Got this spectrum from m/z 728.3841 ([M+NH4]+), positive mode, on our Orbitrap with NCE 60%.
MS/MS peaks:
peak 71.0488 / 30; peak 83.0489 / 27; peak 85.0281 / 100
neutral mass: 710.3514
formula: C36H54O14
fragments: 85.0281 C4H5O2+; 83.0489 C5H7O+; 71.0488 C4H7O+
class: Steroid lactones
np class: Terpenoids > Steroids > Cardenolides
smiles: COC1C(O)C(OC2CCC3(C=O)C(CCC4C3CCC3(C)C(C5=CC(=O)OC5)CCC43O)C2)OC(C)C1OC1OC(CO)C(O)C(O)C1O
name: Boivinide A
